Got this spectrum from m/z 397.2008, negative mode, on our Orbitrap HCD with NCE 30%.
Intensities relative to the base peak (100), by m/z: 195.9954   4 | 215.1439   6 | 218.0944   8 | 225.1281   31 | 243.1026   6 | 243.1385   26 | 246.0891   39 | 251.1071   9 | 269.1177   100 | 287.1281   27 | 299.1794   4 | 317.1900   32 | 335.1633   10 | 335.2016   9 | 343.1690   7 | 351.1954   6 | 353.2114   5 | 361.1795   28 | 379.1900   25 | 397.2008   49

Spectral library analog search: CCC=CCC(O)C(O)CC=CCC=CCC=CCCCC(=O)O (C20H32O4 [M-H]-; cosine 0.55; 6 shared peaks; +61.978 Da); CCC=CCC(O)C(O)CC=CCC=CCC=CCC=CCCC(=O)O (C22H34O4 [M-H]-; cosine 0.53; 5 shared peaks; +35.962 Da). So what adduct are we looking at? [M-H]-. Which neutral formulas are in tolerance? C25H31FOS (+0.3 ppm), C24H30O5 (-3.1 ppm), C20H31F5S (+3.5 ppm); 38 CHNOPSFCl formulas within 5 ppm. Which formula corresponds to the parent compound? C24H30O5. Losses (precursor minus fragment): H4O2 (two waters) to 361.1795. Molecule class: Fatty Acyls / Fatty alcohols. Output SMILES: CC#CCC(C)C(O)C=CC1C(O)CC2Oc3c(CCCC(=O)O)cccc3C21. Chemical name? beraprost.
